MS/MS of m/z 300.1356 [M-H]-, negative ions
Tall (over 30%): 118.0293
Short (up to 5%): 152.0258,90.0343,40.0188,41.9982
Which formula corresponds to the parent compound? C16H19N3O3
Q: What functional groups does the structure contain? amide; phenol; benzene ring; pyrazole
Connectivity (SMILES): CC1(C)CC(NC(=O)c2cc(-c3ccccc3O)n[nH]2)CO1
Instrument: Orbitrap ID-X
Energy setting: 60% (normalized)
